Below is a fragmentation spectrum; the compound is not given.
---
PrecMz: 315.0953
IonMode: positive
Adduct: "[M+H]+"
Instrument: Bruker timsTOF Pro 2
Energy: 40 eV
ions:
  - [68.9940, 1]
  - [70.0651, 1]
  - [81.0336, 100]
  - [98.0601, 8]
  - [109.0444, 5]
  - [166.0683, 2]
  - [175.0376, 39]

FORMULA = C14H13F3N2O3
SMILES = O=C(NCc1ccc(OC(F)(F)F)cc1)NCc1ccco1
